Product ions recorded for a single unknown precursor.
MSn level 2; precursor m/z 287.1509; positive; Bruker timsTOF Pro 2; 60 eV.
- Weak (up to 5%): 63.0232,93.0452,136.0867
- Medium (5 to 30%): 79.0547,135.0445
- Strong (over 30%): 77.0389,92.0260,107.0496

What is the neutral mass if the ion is [M+H]+? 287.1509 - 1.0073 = 286.1436 Da.
Taking C15H18N4O2 from the 23 candidates at 10 ppm (+2.3 ppm error, RDBE 9).
Reading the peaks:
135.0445 C8H7O2+, loss of C7H12N4; methylenedioxybenzyl or methoxybenzoyl
107.0496 C7H7O+, loss of C8H12N4O
93.0452 C5H5N2+, loss of C10H14N2O2
92.0260 C4H2N3+, loss of C11H17NO2
79.0547 C6H7+, loss of C9H12N4O2
77.0389 C6H5+, loss of C9H14N4O2; phenyl
Spectrum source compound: COc1cccc(C(=O)NCCNc2cncc(C)n2)c1, C15H18N4O2.
